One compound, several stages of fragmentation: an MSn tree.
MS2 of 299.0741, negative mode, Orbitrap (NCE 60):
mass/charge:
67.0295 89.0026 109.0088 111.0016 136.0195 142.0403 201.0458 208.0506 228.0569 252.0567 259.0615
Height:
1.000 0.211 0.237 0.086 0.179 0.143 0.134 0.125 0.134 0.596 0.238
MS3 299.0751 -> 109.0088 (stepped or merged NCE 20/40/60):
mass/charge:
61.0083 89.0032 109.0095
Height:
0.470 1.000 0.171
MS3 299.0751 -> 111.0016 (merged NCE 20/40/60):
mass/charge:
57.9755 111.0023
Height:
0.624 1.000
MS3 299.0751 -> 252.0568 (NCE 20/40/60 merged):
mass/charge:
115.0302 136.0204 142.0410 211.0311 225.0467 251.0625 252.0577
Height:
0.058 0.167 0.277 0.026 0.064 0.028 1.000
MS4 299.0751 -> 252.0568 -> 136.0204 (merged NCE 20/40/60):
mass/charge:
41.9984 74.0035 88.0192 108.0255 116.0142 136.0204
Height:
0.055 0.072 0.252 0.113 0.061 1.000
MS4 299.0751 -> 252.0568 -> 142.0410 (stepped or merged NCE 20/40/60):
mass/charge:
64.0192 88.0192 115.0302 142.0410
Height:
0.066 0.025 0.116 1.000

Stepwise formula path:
C15H9F2N4O- -(CH2FN)-> C14H7FN3O- -(C7H4N2)-> C7H3FNO-
C15H9F2N4O- -(CH2FN)-> C14H7FN3O- -(C6H3FO)-> C8H4N3-
Which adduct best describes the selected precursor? [M-H]-. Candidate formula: C15H10F2N4O. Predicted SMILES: O=C(Nc1cc(F)ccc1F)c1ccc(-n2cccn2)nc1.
